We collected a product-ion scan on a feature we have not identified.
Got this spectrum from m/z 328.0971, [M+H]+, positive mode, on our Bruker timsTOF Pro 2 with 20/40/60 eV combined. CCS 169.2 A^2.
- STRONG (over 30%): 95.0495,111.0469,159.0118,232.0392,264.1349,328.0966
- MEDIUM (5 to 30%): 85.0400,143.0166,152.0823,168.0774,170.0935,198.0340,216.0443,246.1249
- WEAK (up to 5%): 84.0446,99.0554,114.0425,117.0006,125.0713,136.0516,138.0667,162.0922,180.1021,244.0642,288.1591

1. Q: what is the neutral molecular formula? C13H17N3O5S
2. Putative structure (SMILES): Cc1cc(S(=O)(=O)N2CCOC(c3nnc(C)o3)C2)c(C)o1
